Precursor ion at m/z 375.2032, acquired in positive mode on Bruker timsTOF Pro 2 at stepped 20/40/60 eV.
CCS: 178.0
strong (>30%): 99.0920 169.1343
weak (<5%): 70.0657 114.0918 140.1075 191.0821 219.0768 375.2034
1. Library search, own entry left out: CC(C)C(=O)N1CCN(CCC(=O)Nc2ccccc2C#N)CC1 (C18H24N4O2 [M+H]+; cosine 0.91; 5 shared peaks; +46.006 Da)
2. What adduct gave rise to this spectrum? [M+H]+
3. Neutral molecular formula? C19H26N4O4
4. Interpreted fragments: 169.1343 C9H17N2O+; 114.0918 C6H12NO+; 99.0920 C5H11N2+
5. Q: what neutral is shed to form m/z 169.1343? C10H10N2O3
6. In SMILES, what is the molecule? COc1ccc(OCc2noc(CN3CCN(C(=O)C(C)C)CC3)n2)cc1
